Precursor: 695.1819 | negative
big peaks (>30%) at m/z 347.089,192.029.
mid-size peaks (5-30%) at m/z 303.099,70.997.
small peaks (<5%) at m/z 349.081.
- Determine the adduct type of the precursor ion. [2M-H]-
- Which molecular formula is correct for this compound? C17H17FN2O3S
- Elemental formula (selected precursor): C34H33F2N4O6S2-
- RDB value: 10
- Title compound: 1-[2-(4-fluorophenyl)-4-methyl-1,3-thiazole-5-carbonyl]piperidine-3-carboxylic acid
- Identify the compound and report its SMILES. Cc1nc(-c2ccc(F)cc2)sc1C(=O)N1CCCC(C(=O)O)C1
- MS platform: Bruker timsTOF Pro 2
- Which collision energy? 20/40/60 eV combined
- Collision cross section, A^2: 244.4
